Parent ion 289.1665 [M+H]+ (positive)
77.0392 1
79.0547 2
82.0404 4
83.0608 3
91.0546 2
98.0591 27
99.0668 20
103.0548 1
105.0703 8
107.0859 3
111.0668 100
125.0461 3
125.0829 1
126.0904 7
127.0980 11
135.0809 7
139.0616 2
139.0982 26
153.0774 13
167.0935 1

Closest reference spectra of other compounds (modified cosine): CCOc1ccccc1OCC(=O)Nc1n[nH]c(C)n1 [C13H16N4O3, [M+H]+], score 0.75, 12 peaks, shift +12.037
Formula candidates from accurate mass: C8H20N10S (-0.3 ppm), C15H20N4O2 (+2.1 ppm), C13H25N2O3P (-3.7 ppm), C14H24O6 (+6.7 ppm); 15 CHNOPSFCl formulas within 10 ppm
Formula: C15H20N4O2
Precursor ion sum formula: C15H21N4O2+
Compound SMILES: CCn1nc(C)nc1NC(=O)COc1ccc(C)c(C)c1
Instrument: Bruker timsTOF Pro 2
Energy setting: 40 eV
CCS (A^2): 171.8
